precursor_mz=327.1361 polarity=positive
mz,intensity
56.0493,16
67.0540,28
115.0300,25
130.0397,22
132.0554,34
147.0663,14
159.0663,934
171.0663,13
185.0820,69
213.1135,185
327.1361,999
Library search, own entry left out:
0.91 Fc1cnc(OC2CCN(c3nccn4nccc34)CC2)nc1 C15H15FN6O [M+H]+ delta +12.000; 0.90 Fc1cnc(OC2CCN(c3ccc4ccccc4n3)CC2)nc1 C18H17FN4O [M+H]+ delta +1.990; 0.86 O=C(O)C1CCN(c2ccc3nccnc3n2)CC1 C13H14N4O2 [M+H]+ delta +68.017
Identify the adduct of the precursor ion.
[M+H]+
Top-ranked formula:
C16H15FN6O
What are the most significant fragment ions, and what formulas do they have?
213.1135 C12H13N4+; 185.0820 C10H9N4+; 159.0663 C8H7N4+
Structure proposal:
Fc1cnc(OC2CCN(c3ncnc4ncccc34)CC2)nc1
Instrument:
Orbitrap ID-X
Energy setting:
NCE 15/20/60 merged
